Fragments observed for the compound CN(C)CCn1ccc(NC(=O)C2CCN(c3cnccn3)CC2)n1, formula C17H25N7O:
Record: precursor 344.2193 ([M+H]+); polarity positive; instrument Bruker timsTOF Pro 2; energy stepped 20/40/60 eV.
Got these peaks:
# Mass;intensity
70.066;27
72.081;405
108.056;147
134.072;47
162.103;116
190.098;317
344.220;1000
